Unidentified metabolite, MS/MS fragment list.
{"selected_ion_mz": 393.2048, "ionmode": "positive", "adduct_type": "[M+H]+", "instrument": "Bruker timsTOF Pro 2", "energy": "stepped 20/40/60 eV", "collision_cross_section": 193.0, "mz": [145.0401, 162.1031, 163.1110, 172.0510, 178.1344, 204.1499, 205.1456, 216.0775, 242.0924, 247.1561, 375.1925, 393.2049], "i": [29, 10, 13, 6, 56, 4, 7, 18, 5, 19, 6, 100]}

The [M+H]+ assignment implies a neutral mass of 393.2048 - 1.0073 = 392.1975 Da.
Formula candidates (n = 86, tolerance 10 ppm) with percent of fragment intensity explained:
C19H29N4O3P -0.5 ppm, 100%
C18H25FN6O3 +0.8 ppm, 100%
C20H29ClN4O2 -1.0 ppm, 97%
C21H24N6O2 +3.7 ppm, 100%
C18H28N6O2S -4.9 ppm, 100%
Tied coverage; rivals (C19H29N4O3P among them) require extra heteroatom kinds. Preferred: C21H24N6O2, +3.7 ppm, RDBE 13.
The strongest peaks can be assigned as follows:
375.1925 C21H23N6O+, loss of water (H2O)
247.1561 C13H19N4O+, loss of C8H6N2O
216.0775 C11H10N3O2+, loss of C10H15N3
205.1456 C11H17N4+, loss of C10H8N2O2
178.1344 C10H16N3+, loss of C11H9N3O2
162.1031 C9H12N3+, loss of C12H13N3O2
145.0401 C8H5N2O+, loss of C13H20N4O
Structural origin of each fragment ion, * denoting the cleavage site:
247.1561 *C(=O)N1CCN(c2nc(C)cc(C(C)C)n2)CC1
145.0401 *c1nc2ccccc2c(=O)[nH]1
Identified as 2-{4-[4-methyl-6-(propan-2-yl)pyrimidin-2-yl]piperazine-1-carbonyl}-3,4-dihydroquinazolin-4-one (C21H24N6O2); SMILES: Cc1cc(C(C)C)nc(N2CCN(C(=O)c3nc4ccccc4c(=O)[nH]3)CC2)n1
